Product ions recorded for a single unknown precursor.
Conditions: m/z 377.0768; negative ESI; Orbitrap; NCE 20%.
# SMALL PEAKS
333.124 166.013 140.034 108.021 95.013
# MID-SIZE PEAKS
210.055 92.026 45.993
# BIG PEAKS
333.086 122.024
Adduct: [M-H]-
Neutral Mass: 378.0852
Precursor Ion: C20H13N2O6-
Fragments: 333.086 C19H13N2O4-; 122.024 C6H4NO2-; 92.026 C6H4O-
Neutral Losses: CO2 (carbon dioxide) to 333.086
Formula: C20H14N2O6
Rdbe: 15
Class: Anilides
Groups: carboxylic acid; amide; nitro; benzene ring
Smiles: O=C(Nc1ccc(Oc2ccccc2)cc1)c1cccc([N+](=O)[O-])c1C(=O)O
